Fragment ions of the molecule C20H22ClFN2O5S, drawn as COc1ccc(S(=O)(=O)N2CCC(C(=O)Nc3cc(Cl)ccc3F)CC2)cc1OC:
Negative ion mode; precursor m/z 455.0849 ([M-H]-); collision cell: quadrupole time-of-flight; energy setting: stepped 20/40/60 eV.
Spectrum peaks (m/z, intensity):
122.025;7, 122.038;8, 123.009;3, 137.049;4, 137.061;12, 144.002;6, 185.995;7, 201.020;56, 216.033;20, 235.064;4, 435.078;31, 455.085;100
